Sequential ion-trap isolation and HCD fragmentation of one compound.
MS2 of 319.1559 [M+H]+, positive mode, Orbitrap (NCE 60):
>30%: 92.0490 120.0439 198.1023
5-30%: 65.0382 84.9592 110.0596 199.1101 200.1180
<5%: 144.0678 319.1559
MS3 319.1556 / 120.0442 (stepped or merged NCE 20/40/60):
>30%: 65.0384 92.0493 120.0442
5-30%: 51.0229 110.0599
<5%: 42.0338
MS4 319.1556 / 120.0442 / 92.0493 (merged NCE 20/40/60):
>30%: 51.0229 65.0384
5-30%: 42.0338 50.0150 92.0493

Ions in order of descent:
C19H19N4O+, minus C12H13N3 gives C7H6NO+, minus CO gives C6H6N+
{"formula": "C19H18N4O", "smiles": "Cc1ccc(C(=O)N2CCCn3cc(-c4ccccc4)nc32)cn1", "name": "2-METHYL-5-{2-PHENYL-5H,6H,7H,8H-IMIDAZO[1,2-A]PYRIMIDINE-8-CARBONYL}PYRIDINE"}
